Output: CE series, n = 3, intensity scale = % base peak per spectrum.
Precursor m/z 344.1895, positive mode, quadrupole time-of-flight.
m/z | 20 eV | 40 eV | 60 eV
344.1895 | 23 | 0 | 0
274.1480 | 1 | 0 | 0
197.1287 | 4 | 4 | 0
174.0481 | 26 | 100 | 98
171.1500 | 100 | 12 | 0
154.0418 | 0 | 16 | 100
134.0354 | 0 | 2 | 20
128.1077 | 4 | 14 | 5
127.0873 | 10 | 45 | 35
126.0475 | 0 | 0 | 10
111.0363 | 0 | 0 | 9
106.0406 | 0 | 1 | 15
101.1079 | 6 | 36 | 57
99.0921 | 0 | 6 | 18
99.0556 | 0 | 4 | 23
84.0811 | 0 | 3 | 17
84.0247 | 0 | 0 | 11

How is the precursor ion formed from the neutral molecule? [M+H]+
Major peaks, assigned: 174.0481 C6H6F2N3O+, 171.1500 C9H19N2O+, 134.0354 C6H4N3O+, 128.1077 C7H14NO+, 127.0873 C6H11N2O+, 101.1079 C5H13N2+, 99.0921 C5H11N2+, 99.0556 C4H7N2O+
What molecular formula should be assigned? C15H23F2N5O2
Candidate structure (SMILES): CC(C)C(=O)N1CCCN(C(=O)Nc2ccn(CC(F)F)n2)CC1
